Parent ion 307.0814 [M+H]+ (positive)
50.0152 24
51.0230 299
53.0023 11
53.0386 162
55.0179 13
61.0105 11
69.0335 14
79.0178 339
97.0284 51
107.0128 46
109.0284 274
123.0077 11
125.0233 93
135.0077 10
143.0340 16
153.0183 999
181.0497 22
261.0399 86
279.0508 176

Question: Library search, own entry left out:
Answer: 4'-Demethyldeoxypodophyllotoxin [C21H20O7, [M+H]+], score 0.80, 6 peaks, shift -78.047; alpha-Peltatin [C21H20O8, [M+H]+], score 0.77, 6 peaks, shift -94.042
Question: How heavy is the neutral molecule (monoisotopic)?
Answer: 306.0740
Question: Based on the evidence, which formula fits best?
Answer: C15H14O7
Question: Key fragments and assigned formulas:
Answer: 279.0508 C13H11O7+; 153.0183 C7H5O4+; 109.0284 C6H5O2+; 79.0178 C5H3O+; 51.0230 C4H3+
Question: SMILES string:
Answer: CCOC(=O)c1ccc(CC(=O)c2ccc(O)c(O)c2O)o1
Question: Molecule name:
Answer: Ethyl 5-)2-oxo-2-(2,3,4-trihydroxyphenyl)ethyl(furan-2-carboxylate
Question: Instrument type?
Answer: Orbitrap ID-X, MSn scans merged into one pseudo-MS2
Question: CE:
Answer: stepped or merged NCE 15/20/40/60
